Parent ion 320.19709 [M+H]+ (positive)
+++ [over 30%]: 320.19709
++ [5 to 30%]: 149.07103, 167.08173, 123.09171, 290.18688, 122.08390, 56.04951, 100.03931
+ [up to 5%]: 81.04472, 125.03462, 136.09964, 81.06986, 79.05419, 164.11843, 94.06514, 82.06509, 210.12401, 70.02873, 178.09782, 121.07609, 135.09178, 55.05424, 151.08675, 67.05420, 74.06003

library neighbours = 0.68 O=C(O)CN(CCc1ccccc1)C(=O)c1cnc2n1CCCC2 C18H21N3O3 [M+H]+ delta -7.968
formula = C17H25N3O3
fragments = 290.18688 C16H24N3O2+, 149.07103 C8H9N2O+, 123.09171 C7H11N2+, 122.08390 C7H10N2+, 100.03931 C4H6NO2+, 81.06986 C6H9+, 81.04472 C4H5N2+, 56.04951 C3H6N+
smiles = O=C(c1cnc2n1CCCC2)N1CCOC2(CCOCC2)CC1
instrument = Orbitrap ID-X
collision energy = NCE 20/60/75 merged
